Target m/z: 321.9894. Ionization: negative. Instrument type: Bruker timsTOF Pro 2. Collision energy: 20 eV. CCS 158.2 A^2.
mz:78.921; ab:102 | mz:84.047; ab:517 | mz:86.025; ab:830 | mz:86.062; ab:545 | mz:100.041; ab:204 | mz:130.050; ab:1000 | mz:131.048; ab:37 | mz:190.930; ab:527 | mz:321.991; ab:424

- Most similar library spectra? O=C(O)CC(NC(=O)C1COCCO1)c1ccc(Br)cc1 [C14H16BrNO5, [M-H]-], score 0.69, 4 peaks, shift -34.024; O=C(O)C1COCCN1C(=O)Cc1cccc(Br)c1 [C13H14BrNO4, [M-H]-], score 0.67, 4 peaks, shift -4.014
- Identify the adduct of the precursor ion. [M-H]-
- Molecular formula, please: C11H12BrF2NO3
- Annotation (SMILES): CC(O)C(CO)NC(=O)c1cc(F)cc(Br)c1F
- Compound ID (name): 3-bromo-N-[(2R,3R)-1,3-dihydroxybutan-2-yl]-2,5-difluorobenzamide
